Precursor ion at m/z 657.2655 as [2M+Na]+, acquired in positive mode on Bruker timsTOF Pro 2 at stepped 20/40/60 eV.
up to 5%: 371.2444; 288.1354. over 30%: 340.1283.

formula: C16H19N3O4
precursor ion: C32H38N6NaO8+
rdbe: 9
